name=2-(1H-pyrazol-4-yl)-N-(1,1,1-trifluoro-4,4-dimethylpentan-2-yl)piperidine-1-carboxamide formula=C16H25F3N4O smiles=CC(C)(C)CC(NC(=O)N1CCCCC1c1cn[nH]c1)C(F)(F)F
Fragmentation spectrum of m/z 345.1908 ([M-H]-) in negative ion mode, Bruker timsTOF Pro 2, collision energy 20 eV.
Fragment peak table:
**Large (>30%)** 176.0830 [C9H10N3O-]	277.1545 [C13H20F3N2O-]	325.1858 [C16H23F2N4O-]	345.1917 [C16H24F3N4O-]
**Medium (5-30%)** 150.1037 [C8H12N3-]	194.0802 [C8H11F3NO-]	275.1880 [C15H23N4O-]	305.1784 [C16H22FN4O-]
**Small (<5%)** 148.0939 [C7H12F2N-]	285.1727 [C16H21N4O-]
Ion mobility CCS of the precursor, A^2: 176.9
